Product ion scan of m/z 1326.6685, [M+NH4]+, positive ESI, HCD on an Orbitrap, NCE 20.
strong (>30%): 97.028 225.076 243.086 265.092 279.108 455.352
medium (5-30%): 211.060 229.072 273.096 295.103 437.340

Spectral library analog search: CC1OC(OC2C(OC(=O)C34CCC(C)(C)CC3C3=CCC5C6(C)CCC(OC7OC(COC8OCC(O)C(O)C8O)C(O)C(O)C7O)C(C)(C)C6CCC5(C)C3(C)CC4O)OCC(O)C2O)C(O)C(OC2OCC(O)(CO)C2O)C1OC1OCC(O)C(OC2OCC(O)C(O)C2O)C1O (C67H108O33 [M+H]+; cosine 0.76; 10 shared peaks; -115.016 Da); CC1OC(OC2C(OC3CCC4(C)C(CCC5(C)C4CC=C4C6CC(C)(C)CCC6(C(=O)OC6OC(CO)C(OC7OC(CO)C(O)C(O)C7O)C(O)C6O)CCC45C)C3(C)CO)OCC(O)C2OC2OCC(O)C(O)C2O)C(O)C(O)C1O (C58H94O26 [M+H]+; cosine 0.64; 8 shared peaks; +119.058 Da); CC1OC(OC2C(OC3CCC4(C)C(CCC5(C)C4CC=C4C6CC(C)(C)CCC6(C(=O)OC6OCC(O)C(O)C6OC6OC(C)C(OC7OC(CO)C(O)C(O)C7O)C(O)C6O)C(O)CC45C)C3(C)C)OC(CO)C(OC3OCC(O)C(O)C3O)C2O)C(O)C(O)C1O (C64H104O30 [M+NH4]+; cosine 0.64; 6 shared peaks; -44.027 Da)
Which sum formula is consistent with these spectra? C62H100O29
Annotate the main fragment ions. 295.103 C11H19O9+; 279.108 C11H19O8+; 273.096 C12H17O7+; 265.092 C10H17O8+; 97.028 C5H5O2+
The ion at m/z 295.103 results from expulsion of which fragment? C51H85NO20
Compound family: Terpene glycosides
Functional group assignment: ester, alcohol, glycoside
Compound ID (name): Astersaponin F
Translate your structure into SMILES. CC1OC(OC2C(OC(=O)C34CCC(C)(C)CC3C3=CCC5C6(C)CCC(OC7OC(COC8OCC(O)C(O)C8O)C(O)C(O)C7O)C(C)(C)C6CCC5(C)C3(C)CC4O)OCC(O)C2O)C(O)C(O)C1OC1OCC(O)C(OC2OCC(O)C(O)C2O)C1O
It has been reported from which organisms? Aster tataricus
